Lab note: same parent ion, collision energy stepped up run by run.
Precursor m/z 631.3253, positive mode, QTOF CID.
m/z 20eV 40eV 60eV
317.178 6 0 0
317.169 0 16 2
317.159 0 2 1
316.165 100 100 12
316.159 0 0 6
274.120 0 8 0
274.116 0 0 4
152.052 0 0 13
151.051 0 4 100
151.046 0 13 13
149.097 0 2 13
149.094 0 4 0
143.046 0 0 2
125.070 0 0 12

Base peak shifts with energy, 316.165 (C17H22N3O3+) first, then 151.051 (C7H7N2O2+) at the top of the ramp.
{"adduct": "[2M+H]+", "formula": "C17H21N3O3", "smiles": "CC(C)Oc1cccc(CNC(=O)Nc2ccc(=O)n(C)c2)c1"}
